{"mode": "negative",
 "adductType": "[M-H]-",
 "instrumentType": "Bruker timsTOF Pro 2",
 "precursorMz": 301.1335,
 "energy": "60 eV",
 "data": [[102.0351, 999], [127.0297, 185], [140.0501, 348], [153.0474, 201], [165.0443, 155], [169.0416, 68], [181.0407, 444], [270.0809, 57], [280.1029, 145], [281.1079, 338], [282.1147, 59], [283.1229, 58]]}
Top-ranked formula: C20H18N2O. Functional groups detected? amide, nitrile, benzene ring. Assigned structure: c1(C#N)cccc(C2(NC(=O)c3ccc4c(c3)CCC4)CC2)c1. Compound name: N-[1-(3-cyanophenyl)cyclopropyl]-2,3-dihydro-1H-indene-5-carboxamide.
